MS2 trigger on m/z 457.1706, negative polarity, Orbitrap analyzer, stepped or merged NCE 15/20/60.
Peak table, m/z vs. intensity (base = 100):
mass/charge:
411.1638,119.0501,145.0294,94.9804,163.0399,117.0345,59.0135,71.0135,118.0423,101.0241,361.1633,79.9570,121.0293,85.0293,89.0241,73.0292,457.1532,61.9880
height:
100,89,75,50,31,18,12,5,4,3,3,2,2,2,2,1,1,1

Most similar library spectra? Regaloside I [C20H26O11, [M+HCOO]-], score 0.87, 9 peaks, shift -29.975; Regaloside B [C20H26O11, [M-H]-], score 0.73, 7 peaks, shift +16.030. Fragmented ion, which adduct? [M+HCOO]-. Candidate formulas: C14H26F6N4OS (-1.8 ppm), C20H28O9 (-2.3 ppm), C13H24F3N8O2P (+2.9 ppm), C27H25ClN2 (+4.3 ppm); 66 CHNOPSFCl formulas within 5 ppm. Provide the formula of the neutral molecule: C20H28O9. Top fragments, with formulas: 411.1638 C20H27O9-, 163.0399 C9H7O3-, 145.0294 C9H5O2-, 119.0501 C8H7O-, 117.0345 C8H5O-. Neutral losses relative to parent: CH2O2 (formic acid from the adduct) to 411.1638. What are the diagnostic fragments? 163.0399 = coumarate; 59.0135 = acetate or sugar cross-ring ion. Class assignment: Fatty Acyls / Fatty acyl glycosides. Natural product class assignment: Shikimates and Phenylpropanoids > Phenylpropanoids (C6-C3). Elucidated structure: CC(CC(C)OC1OC(CO)C(O)C(O)C1O)OC(=O)C=Cc1ccc(O)cc1. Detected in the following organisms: Vaccinium myrtillus.
